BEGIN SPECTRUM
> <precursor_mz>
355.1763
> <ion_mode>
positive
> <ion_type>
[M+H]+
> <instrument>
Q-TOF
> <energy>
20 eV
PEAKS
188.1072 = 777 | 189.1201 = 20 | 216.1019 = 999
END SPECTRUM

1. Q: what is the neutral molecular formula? C19H22N4O3
2. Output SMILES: Cn1cc(NC(=O)C(c2ccccc2)N2CCCCC2=O)cc1C(N)=O
